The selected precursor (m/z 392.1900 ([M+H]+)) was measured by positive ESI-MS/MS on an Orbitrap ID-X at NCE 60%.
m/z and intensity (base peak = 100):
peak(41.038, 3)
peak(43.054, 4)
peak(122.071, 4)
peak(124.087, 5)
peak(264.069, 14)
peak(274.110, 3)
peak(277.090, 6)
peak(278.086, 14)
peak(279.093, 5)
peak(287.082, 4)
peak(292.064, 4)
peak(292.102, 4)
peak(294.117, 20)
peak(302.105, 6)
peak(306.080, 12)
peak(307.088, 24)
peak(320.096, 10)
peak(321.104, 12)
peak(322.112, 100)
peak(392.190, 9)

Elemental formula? C19H23F2N5O2. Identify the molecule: BI-D1870. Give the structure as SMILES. CC(C)CCN1c2nc(Nc3cc(F)c(O)c(F)c3)ncc2N(C)C(=O)C1C.
